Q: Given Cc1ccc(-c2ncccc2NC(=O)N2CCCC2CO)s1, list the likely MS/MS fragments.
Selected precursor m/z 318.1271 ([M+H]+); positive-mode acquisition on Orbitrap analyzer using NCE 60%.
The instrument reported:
msms <- data.frame(mzs = c(84.0806, 102.0909, 155.0599, 156.0681, 172.0212, 173.0283, 184.0631, 185.0702, 198.0246, 199.0324, 202.0195, 217.0431),
  intensities = c(3, 5, 6, 4, 5, 3, 15, 3, 4, 17, 5, 100))
